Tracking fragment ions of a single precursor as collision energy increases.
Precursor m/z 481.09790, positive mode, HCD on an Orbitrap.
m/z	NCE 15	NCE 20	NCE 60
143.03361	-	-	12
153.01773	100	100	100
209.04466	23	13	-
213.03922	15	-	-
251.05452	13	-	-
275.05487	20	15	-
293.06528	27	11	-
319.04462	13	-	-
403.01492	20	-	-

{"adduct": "[M+H]+", "formula": "C21H20O13", "class": "Benzene and substituted derivatives", "name": "11-o-Galloylbergenin", "smiles": "c12c(cc(O)c(OC)c1O)C(=O)OC1C2OC(COC(=O)c2cc(O)c(O)c(O)c2)C(O)C1O"}
